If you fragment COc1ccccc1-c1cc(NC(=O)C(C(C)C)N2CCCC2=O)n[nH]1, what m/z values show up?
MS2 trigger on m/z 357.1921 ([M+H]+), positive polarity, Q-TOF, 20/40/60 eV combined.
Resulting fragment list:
86.0607=82 <C4H8NO+>, 98.0607=46 <C5H8NO+>, 140.1081=1000 <C8H14NO+>, 168.1027=203 <C9H14NO2+>, 311.1876=40 <C18H23N4O+>, 339.1825=82 <C19H23N4O2+>, 357.1929=47 <C19H25N4O3+>
